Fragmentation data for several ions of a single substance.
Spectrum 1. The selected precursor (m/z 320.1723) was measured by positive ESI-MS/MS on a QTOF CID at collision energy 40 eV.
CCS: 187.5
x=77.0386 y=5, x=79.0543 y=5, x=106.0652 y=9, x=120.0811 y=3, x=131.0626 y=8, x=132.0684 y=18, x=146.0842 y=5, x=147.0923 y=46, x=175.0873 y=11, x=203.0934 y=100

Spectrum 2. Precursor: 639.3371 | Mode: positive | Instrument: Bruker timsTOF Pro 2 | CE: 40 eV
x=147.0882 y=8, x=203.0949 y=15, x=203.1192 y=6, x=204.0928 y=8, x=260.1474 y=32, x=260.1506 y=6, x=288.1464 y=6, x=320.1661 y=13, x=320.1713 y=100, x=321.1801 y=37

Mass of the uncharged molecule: 319.1650 from 320.1723 as [M+H]+, 319.1649 from 639.3371 as [2M+H]+.
Elemental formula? C15H21N5O3
Which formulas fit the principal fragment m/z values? from the [M+H]+ precursor, 203.0934 C10H11N4O+
Proposed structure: COC(=O)C(C)(C)NC(=O)c1cc(-c2c(C)nn(C)c2C)n[nH]1
